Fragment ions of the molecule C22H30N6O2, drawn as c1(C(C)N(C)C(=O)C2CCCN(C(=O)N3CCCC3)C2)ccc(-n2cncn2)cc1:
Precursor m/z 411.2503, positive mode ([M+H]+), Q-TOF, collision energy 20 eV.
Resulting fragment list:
peaks <- data.frame(mz_values = c(125.1082, 169.0981, 172.0876, 209.1291, 240.1709, 340.1763, 411.2512),
  intensity_values = c(36, 185, 293, 647, 1000, 92, 713),
  label = c("C7H13N2+", "C8H13N2O2+", "C10H10N3+", "C11H17N2O2+", "C12H22N3O2+", "C18H22N5O2+", "C22H31N6O2+"))
Ion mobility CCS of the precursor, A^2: 208.5
